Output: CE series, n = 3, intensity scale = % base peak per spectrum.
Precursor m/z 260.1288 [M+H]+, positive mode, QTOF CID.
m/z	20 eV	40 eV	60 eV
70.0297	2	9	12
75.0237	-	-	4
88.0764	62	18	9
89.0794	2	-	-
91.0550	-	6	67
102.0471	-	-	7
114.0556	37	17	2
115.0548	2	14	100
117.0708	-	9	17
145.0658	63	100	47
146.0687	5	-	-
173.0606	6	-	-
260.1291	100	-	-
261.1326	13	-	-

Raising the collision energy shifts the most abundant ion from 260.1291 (C15H18NO3+) to 115.0548 (C9H7+).
{"fragments": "145.0658 C10H9O+, 117.0708 C9H9+, 115.0548 C9H7+, 114.0556 C5H8NO2+, 91.0550 C7H7+, 88.0764 C4H10NO+, 70.0297 C3H4NO+", "formula": "C15H17NO3", "smiles": "C1COCCN1C(=O)Cc1coc2cc(C)ccc12"}
